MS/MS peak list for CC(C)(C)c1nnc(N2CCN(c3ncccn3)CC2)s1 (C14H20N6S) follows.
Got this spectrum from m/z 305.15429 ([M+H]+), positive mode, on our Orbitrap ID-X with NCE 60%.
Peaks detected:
mz,intensity,formula
57.06975,10,C4H9+
80.04928,9,
95.06020,11,
97.03947,6,
122.07109,100,C6H8N3+
128.02755,16,C4H6N3S+
133.06338,5,C7H7N3+
141.04799,8,C6H9N2S+
148.08679,49,C8H10N3+
169.06679,10,C7H11N3S+
171.05538,6,
184.09034,45,C8H14N3S+
